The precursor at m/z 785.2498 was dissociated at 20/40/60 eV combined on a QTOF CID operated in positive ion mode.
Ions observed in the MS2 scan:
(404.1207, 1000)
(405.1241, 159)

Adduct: [2M+Na]+
Formula: C18H18F3N3O3
Precursor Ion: C36H36F6N6NaO6+
